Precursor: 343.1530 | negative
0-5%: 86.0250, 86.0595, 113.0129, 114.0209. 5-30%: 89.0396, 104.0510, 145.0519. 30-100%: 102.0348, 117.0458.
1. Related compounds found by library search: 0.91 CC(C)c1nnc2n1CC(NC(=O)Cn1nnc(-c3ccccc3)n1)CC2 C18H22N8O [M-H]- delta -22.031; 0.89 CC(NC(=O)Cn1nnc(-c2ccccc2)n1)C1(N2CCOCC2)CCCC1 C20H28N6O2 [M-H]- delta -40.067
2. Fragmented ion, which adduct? [M-H]-
3. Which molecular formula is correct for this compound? C16H20N6O3
4. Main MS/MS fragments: 145.0519 C7H5N4-
5. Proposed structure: CC(NC(=O)Cn1nnc(-c2ccccc2)n1)C(=O)N1CCOCC1
6. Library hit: N-[1-(morpholin-4-yl)-1-oxopropan-2-yl]-2-(5-phenyl-2H-1,2,3,4-tetrazol-2-yl)acetamide
7. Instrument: Bruker timsTOF Pro 2
8. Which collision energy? 40 eV
9. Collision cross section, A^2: 183.4
